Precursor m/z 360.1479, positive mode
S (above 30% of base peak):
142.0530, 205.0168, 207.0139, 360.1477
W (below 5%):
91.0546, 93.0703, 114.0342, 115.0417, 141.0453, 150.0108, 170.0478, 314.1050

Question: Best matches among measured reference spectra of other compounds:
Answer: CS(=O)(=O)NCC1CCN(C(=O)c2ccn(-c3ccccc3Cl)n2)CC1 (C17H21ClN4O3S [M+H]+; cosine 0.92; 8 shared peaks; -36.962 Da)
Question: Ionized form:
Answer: [M+H]+
Question: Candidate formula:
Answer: C19H22ClN3O2
Question: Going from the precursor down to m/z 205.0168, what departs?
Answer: C9H17NO
Question: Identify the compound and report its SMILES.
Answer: CCOC1CC2(CCN(C(=O)c3ccn(-c4ccccc4Cl)n3)C2)C1
Question: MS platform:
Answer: Bruker timsTOF Pro 2
Question: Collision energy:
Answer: stepped 20/40/60 eV
Question: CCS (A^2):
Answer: 190.2
